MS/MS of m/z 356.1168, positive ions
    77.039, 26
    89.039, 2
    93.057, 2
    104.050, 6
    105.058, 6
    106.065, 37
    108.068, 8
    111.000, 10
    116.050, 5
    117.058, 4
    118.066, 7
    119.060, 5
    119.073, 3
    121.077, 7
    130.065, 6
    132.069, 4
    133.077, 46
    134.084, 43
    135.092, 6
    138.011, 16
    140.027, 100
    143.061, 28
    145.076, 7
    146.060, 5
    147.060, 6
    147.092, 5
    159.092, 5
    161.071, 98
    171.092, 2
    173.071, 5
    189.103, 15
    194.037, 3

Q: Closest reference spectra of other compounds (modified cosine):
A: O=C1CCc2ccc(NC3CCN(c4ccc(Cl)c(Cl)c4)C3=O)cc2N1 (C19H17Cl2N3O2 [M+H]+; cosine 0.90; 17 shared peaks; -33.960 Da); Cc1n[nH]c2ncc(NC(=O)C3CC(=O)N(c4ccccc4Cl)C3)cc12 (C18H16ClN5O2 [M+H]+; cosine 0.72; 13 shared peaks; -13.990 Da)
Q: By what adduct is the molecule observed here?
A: [M+H]+
Q: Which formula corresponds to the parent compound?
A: C19H18ClN3O2
Q: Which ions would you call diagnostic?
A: 77.039 = phenyl
Q: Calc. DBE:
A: 12
Q: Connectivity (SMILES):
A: O=C1CCc2ccc(NC3CCN(c4ccccc4Cl)C3=O)cc2N1
Q: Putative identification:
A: 7-{[1-(2-chlorophenyl)-2-oxopyrrolidin-3-yl]amino}-1,2,3,4-tetrahydroquinolin-2-one
Q: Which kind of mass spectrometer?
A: Bruker timsTOF Pro 2
Q: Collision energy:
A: 60 eV
Q: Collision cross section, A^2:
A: 187.9
